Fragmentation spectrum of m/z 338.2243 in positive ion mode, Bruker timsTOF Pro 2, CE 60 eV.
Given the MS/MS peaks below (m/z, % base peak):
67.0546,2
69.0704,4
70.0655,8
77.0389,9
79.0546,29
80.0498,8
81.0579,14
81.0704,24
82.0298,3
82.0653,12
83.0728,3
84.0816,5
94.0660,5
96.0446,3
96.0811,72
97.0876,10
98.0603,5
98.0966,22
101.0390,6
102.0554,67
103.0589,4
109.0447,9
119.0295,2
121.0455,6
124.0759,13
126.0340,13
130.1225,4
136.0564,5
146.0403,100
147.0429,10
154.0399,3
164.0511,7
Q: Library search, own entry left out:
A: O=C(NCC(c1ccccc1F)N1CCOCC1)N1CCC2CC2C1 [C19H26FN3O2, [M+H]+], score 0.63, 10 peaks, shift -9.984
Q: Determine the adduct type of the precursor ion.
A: [M+H]+
Q: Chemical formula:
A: C18H28FN3O2
Q: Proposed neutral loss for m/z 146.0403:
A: C9H24N2O2
Q: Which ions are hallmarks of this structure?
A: 109.0447 = fluorobenzyl, 77.0389 = phenyl
Q: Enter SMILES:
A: COCC1CCCN(C(=O)NCC(c2ccc(F)cc2)N(C)C)C1
